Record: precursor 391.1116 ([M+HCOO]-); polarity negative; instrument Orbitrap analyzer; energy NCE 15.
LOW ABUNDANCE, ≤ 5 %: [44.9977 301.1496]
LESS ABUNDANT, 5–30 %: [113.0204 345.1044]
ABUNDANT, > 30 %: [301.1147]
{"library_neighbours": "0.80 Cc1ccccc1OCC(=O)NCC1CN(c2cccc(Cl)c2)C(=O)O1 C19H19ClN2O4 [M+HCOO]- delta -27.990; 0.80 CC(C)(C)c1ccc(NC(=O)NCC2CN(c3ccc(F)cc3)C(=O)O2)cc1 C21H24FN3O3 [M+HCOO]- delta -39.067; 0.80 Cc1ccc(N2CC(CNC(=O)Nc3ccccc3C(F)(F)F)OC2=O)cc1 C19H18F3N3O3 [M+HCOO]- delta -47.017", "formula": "C18H16F2N2O3", "fragments": "345.1044 C18H15F2N2O3-; 301.1147 C17H15F2N2O-; 44.9977 CHO2-", "smiles": "Cc1ccc(N2CC(CNC(=O)c3c(F)cccc3F)OC2=O)cc1"}
